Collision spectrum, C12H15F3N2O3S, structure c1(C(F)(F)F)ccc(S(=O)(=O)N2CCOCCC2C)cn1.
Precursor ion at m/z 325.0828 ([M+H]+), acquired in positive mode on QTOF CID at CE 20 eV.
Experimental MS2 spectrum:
30-100% at m/z 114.092	325.083.
5-30% at m/z 212.000	253.026	271.036	283.036.
0-5% at m/z 164.032.
CCS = 163.2
